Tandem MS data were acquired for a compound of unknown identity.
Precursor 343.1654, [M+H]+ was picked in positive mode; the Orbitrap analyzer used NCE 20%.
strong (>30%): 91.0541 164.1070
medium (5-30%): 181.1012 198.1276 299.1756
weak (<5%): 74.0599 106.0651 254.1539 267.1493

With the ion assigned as [M+H]+, the free molecule has mass 343.1654 - 1.0073 = 342.1581.
Mass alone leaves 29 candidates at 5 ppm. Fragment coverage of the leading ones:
C19H22N2O4 +0.5 ppm, 100%
C12H22N8O2S -1.5 ppm, 83%
C13H23N6O3P +3.5 ppm, 90%
C12H19FN8O3 +5.0 ppm, 90%
best_formula=C19H22N2O4 ppm_error=+0.5 rdbe=10
Formulas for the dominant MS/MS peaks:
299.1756 C18H23N2O2+, loss of carbon dioxide (CO2)
164.1070 C10H14NO+, loss of C9H9NO3
91.0541 C7H7+, loss of C12H16N2O4; benzyl/tropylium
74.0599 C3H8NO+, loss of C16H15NO3
Give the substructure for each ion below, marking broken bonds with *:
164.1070 *CC(*)C(=O)NCc1ccccc1
74.0599 *NC(*)COC
Structure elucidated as COCC(NC(=O)OCc1ccccc1)C(=O)NCc1ccccc1; its formula is C19H22N2O4.
